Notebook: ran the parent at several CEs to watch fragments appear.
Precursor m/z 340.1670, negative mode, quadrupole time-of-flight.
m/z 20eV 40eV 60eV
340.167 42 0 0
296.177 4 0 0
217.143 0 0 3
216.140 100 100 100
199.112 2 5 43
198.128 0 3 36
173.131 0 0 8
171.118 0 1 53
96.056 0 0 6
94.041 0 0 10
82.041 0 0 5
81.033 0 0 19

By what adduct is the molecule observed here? [M-H]-
Give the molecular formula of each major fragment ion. 216.140 C14H18NO-, 199.112 C14H15O-, 198.128 C14H16N-, 171.118 C13H15-, 81.033 C5H5O-
Anyone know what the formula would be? C19H23N3O3
Which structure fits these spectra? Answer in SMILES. CC1(C)CCC(CC(=O)Nc2ccn(CC(=O)O)n2)c2ccccc21
Which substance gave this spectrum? 2-{3-[2-(4,4-dimethyl-1,2,3,4-tetrahydronaphthalen-1-yl)acetamido]-1H-pyrazol-1-yl}acetic acid
